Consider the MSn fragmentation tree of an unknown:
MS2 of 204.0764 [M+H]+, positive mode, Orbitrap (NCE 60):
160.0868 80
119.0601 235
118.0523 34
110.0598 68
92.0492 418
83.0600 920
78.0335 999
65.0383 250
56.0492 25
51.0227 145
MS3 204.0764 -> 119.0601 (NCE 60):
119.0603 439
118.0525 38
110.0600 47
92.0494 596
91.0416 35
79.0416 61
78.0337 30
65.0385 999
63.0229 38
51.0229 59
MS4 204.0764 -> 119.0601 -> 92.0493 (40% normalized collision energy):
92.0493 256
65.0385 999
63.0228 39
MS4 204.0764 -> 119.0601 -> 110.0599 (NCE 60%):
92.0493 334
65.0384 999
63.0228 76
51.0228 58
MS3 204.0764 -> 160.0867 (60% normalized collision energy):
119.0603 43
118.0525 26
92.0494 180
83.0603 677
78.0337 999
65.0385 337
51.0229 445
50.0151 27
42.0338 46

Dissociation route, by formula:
C10H10N3O2+ -(CO2)-> C9H10N3+
Anyone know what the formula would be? C10H9N3O2
Elucidated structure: c1c(-n2ccnc2C)ccnc1C(=O)O
